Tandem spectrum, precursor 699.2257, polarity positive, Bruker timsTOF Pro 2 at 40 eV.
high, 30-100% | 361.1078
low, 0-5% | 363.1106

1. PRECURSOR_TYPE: [2M+Na]+
2. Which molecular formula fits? C18H15FN4O2
3. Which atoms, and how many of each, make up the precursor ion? C36H30F2N8NaO4+
